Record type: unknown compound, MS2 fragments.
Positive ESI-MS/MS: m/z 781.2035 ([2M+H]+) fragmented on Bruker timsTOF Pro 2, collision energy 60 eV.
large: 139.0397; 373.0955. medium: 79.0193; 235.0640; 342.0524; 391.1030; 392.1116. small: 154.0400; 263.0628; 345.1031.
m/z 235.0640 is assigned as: C12H12ClN2O+. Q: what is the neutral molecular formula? C19H19ClN2O5. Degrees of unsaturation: 11. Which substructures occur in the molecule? carboxylic acid, amide, lactam, benzene ring, furan, aryl chloride. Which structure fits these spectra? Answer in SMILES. Cc1oc(CNC(=O)C2CC(=O)N(C)C2c2cccc(Cl)c2)cc1C(=O)O.
